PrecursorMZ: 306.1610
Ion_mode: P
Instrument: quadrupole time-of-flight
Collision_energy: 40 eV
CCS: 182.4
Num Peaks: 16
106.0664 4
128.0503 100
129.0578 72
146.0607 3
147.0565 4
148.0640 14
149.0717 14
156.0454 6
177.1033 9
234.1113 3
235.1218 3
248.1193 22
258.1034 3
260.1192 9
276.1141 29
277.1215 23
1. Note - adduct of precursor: [M+H]+
2. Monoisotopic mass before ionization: 305.1528
3. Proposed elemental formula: C19H19N3O
4. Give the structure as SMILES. c1ccc2ccc(C(=O)Nc3cccc(N(C)CC)c3)nc2c1
5. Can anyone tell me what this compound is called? N-{3-[ethyl(methyl)amino]phenyl}quinoline-2-carboxamide
